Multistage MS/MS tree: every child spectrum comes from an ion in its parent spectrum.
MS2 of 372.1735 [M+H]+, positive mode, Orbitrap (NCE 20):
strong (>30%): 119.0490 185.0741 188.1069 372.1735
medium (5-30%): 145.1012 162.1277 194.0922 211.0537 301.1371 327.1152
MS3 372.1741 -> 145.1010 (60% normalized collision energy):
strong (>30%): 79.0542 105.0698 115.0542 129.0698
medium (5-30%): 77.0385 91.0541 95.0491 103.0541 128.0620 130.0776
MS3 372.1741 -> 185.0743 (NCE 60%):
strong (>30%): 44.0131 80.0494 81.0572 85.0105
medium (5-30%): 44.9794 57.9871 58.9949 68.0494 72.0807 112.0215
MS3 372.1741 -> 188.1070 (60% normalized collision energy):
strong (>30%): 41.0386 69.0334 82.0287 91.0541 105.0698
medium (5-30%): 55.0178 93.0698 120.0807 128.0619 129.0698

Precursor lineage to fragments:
C20H26N3O2S+ -(C9H13N3O2S)-> C11H13+
C20H26N3O2S+ -(C12H13NO)-> C8H13N2OS+
C20H26N3O2S+ -(C8H12N2OS)-> C12H14NO+
Formula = C20H25N3O2S
Smiles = CCNC(=O)c1cc(NC(=O)N2CCCC2c2cccc(C)c2)c(C)s1
